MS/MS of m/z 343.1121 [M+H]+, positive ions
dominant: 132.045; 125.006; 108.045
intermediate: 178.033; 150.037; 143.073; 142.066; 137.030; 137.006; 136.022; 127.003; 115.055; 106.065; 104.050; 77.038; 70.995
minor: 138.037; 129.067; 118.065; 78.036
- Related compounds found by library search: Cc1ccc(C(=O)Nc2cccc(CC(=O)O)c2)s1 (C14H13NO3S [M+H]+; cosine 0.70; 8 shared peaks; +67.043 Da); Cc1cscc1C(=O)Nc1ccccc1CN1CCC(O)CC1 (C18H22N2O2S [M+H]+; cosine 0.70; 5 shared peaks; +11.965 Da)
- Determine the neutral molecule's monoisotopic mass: 342.1038
- Determine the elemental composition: C18H18N2O3S
- Assign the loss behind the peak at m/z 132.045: C10H13NO2S
- Which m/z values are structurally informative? 77.038 = phenyl
- Does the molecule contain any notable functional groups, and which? amide, methoxy, benzene ring, furan, thiazole
- Canonical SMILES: COCc1ccccc1NC(=O)c1sc(-c2ccc(C)o2)nc1C
- Instrument: Bruker timsTOF Pro 2
- Collision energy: 60 eV
- Collision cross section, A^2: 183.0
